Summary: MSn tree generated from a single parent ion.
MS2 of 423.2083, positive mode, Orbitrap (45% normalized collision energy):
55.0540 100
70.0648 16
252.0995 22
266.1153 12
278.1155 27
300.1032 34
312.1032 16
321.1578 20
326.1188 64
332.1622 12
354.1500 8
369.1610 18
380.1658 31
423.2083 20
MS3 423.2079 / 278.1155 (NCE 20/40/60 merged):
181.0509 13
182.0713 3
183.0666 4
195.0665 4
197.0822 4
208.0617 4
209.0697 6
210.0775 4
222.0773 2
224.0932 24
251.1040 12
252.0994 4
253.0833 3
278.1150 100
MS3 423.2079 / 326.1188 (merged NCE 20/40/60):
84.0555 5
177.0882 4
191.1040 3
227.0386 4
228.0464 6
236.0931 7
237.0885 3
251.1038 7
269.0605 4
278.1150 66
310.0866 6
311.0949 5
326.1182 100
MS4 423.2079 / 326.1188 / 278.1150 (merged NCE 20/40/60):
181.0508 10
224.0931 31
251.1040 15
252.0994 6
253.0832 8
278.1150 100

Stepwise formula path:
C21H27N8S+, minus C6H11N gives C15H16N7S+, minus CH4S gives C14H12N7+
{"adduct": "[M+H]+", "formula": "C21H26N8S", "name": "KHK-IN-1", "smiles": "n1c(N2CCNCC2)nc2c(NCC3CC3)ncnc2c1Nc1ccccc1SC"}
